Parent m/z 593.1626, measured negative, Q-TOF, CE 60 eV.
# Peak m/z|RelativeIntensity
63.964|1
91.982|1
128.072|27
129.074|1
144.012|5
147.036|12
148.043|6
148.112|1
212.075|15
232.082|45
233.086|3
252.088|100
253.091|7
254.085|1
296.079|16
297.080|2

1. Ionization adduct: [2M-H]-
2. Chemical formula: C11H17F2NO4S
3. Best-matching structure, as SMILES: O=C(O)C1CCCN(S(=O)(=O)CC2CC(F)(F)C2)C1
